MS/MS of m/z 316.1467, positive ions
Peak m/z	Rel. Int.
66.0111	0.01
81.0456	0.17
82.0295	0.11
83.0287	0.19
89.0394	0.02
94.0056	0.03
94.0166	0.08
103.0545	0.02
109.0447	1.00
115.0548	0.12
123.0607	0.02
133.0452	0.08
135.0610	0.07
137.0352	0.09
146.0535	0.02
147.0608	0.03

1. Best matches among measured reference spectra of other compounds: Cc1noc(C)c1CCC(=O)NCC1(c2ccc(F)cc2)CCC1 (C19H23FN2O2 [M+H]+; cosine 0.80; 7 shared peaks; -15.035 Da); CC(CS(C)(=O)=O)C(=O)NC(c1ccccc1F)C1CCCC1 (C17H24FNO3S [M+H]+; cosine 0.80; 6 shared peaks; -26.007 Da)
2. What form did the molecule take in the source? [M+H]+
3. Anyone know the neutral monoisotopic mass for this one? 315.1383
4. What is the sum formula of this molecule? C17H18FN3O2
5. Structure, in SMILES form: COc1ccc(C(=O)N2CCCC2Cc2ccc(F)cc2)nn1
6. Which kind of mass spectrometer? Bruker timsTOF Pro 2
7. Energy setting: 60 eV
8. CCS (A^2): 163.8
